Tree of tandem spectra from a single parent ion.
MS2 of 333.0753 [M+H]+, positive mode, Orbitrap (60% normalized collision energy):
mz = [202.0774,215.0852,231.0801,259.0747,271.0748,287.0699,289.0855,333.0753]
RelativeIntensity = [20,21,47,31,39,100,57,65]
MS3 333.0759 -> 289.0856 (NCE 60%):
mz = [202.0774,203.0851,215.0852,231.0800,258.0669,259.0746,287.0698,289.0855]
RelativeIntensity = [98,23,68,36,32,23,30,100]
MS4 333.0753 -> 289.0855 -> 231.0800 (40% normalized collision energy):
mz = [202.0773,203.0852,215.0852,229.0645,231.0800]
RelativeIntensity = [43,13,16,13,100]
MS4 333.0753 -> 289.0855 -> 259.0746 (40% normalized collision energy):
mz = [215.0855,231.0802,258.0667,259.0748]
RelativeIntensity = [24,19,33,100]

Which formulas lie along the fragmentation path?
C20H13O5+ -(CO2)-> C19H13O3+ -(C2H2O2)-> C17H11O+
C20H13O5+ -(CO2)-> C19H13O3+ -(CH2O)-> C18H11O2+
FORMULA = C20H12O5
SMILES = O=C1OC2(c3ccc(O)cc3Oc3cc(O)ccc32)c2ccccc21
NAME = fluorescein
